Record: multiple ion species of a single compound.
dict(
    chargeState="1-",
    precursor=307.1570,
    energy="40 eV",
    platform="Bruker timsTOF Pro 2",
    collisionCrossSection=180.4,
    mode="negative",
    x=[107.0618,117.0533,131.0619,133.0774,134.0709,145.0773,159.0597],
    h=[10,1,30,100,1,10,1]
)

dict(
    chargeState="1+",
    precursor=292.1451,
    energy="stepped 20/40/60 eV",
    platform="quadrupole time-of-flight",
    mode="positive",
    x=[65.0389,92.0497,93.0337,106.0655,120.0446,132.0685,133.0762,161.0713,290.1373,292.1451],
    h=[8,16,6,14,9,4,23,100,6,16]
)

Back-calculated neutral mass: 308.1643 from 307.1570 as [M-H]-, 308.1644 from 292.1451 as [M+H-NH3]+.
Q: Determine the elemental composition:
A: C18H20N4O
Q: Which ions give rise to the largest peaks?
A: from the [M-H]- precursor, 145.0773 C9H9N2-, 133.0774 C8H9N2-, 131.0619 C8H7N2-, 107.0618 C6H7N2-
Q: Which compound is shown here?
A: N-[(1R,2R)-1-amino-2,3-dihydro-1H-inden-2-yl]-4-cyclopropyl-2-methylpyrimidine-5-carboxamide
Q: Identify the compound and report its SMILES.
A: Cc1ncc(C(=O)NC2Cc3ccccc3C2N)c(C2CC2)n1
